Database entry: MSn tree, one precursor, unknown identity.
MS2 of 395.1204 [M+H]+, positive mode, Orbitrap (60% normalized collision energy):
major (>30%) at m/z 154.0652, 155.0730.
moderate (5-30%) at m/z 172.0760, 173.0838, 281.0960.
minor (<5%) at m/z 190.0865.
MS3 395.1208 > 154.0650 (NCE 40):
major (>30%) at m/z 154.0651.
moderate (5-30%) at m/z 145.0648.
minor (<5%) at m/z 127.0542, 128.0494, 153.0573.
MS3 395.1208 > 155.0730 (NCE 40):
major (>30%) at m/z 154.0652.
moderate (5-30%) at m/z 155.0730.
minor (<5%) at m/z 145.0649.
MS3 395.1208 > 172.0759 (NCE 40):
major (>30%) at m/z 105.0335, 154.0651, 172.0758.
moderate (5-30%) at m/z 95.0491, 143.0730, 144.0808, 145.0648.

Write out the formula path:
C17H23N4O3S2+ -(C6H15N3O3S2)-> C11H8N+
C17H23N4O3S2+ -(C6H13N3O2S2)-> C11H10NO+
{"formula": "C17H22N4O3S2", "class": "Organoheterocyclic compounds > Pyrrolidines > Phenylpyrrolidines", "smiles": "c1(C(=O)Nc2ncc(C)s2)cc(S(=O)(=O)N(C)C)ccc1N1CCCC1"}
